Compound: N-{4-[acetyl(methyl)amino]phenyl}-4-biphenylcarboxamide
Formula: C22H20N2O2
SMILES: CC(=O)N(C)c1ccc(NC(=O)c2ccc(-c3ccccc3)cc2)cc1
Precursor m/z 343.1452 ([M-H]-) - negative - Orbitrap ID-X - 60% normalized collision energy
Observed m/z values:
313.0982 100 C20H13N2O2-
147.0557 47 C8H7N2O-
159.0194 17
41.9980 14 CNO-
299.1188 9 C20H15N2O-
189.0663 6 C10H9N2O2-
343.1454 5 C22H19N2O2-
119.0608 4 C7H7N2-
104.0376 3
174.0429 3 C9H6N2O2-
